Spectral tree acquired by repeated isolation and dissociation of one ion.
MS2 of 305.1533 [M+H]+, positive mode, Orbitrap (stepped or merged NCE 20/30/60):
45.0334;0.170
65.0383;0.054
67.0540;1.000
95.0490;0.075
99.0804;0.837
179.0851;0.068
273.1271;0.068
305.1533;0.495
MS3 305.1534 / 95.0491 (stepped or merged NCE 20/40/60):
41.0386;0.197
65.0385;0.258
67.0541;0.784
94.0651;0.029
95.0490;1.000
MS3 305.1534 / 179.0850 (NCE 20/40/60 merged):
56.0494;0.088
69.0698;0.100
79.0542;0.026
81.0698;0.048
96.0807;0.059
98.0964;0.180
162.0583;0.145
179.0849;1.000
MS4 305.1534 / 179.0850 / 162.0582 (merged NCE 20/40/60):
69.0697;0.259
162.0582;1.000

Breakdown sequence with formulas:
C13H25N2O4S+, minus C7H18N2O3S gives C6H7O+
C13H25N2O4S+, minus C7H10O2 gives C6H15N2O2S+, minus H3N gives C6H12NO2S+
Q: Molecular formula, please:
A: C13H24N2O4S
Q: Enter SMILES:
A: C1CCC1(COC)C(=O)N1CC(C)C(CS(N)(=O)=O)C1
